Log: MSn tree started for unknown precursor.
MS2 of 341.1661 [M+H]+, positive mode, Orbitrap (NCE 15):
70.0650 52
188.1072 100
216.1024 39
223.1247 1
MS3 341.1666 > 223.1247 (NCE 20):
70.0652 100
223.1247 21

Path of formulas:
C20H22FN2O2+ -(C8H6O)-> C12H16FN2O+
Question: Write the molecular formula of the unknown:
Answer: C20H21FN2O2
Question: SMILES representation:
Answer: Cc1ccc(F)cc1NC(=O)C1CCCN1C(=O)Cc1ccccc1
